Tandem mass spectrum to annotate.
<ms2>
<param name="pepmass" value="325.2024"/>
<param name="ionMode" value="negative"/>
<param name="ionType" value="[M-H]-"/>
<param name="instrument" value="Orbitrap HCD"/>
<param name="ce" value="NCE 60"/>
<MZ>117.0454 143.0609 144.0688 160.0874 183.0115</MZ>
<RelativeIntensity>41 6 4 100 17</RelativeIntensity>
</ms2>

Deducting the [M-H]- adduct from the precursor gives 325.2024 + 1.0073 = 326.2097 Da.
Of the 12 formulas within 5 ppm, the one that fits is C19H26N4O (-3.0 ppm, RDBE 9).
Assigned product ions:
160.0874 C9H10N3-, loss of C10H15NO
144.0688 C9H8N2-, loss of C10H17N2O
143.0609 C9H7N2-, loss of C10H18N2O
117.0454 C7H5N2-, loss of C12H20N2O
Formula C19H26N4O - structure CC(NC(=O)NC1CCC2CCCC2C1)c1nc2ccccc2[nH]1.
